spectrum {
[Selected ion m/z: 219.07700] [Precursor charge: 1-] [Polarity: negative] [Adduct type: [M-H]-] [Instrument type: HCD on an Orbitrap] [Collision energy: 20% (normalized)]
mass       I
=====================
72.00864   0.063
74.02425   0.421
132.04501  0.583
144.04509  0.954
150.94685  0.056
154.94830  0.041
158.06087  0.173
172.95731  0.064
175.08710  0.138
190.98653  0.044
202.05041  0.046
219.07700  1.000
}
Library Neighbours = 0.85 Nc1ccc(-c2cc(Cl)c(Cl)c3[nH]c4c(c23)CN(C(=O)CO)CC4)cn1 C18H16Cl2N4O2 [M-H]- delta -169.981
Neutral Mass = 220.0848
Candidate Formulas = C9H14F2N2S (-1.4 ppm), C6H13ClN6O (+1.5 ppm), C11H12N2O3 (-2.3 ppm), C6H12F4N2O2 (+3.6 ppm)
Formula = C11H12N2O3
Fragments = 144.04509 C9H6NO-; 132.04501 C8H6NO-; 74.02425 C2H4NO2-
Class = Organoheterocyclic compounds > Indoles and derivatives > Tryptamines and derivatives
Groups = carboxylic acid, phenol, primary amine, benzene ring, indole
Smiles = NC(Cc1c[nH]c2ccc(O)cc12)C(=O)O
Name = 5-hydroxy-L-tryptophan
Reported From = Homo sapiens
